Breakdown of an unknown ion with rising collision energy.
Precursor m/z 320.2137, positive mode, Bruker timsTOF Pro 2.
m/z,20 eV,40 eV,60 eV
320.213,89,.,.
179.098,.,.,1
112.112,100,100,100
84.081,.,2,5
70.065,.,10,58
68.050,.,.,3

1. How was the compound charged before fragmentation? [M+H]+
2. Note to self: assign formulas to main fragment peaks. 112.112 C7H14N+; 70.065 C4H8N+
3. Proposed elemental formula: C18H26FN3O
4. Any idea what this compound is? N-[3-fluoro-5-(pyrrolidin-1-yl)phenyl]-1-propylpyrrolidine-2-carboxamide
5. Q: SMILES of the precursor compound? CCCN1CCCC1C(=O)Nc1cc(F)cc(N2CCCC2)c1
